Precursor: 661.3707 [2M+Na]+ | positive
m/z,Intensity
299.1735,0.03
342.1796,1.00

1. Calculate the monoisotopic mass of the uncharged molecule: 319.1896
2. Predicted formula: C17H25N3O3
3. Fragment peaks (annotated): 342.1796 C17H25N3NaO3+, 299.1735 C16H24N2NaO2+
4. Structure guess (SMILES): CCCOc1ccc(CNC(=O)C2CCCN2C(N)=O)c(C)c1
5. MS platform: Bruker timsTOF Pro 2
6. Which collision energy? 20/40/60 eV combined
7. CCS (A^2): 248.6
